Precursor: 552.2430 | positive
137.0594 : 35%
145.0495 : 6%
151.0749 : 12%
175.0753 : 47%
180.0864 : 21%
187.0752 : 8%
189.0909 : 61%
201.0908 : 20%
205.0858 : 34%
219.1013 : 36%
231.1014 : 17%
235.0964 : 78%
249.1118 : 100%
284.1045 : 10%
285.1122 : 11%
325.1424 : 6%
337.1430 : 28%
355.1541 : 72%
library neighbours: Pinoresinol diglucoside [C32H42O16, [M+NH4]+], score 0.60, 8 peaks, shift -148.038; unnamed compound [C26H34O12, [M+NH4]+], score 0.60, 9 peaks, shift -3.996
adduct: [M+NH4]+
formula: C27H34O11
fragments: 355.1541 C21H23O5+; 249.1118 C14H17O4+; 235.0964 C13H15O4+
class: Lignan glycosides
np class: Shikimates and Phenylpropanoids; Lignans
groups: alcohol; methoxy; glycoside; benzene ring
smiles: c1(OC2OC(CO)C(O)C(O)C2O)ccc(C2OCC3C(c4ccc(OC)c(OC)c4)OCC23)cc1OC
name: Phillyrin
main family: Oleaceae
instrument: Orbitrap ID-X
collision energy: 15% (normalized)
